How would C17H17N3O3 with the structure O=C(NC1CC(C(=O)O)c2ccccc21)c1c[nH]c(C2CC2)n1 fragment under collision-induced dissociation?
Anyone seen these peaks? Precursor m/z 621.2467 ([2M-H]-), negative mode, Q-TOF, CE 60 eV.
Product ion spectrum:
266.1300|100
107.0618|18
150.0677|10
